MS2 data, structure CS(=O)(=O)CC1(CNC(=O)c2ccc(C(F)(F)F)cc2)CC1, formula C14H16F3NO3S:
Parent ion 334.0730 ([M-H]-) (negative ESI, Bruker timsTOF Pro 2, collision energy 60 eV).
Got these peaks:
# Dominant
63.964 [O2S-]	78.987 [CH3O2S-]
# Intermediate
145.027 [C7H4F3-]
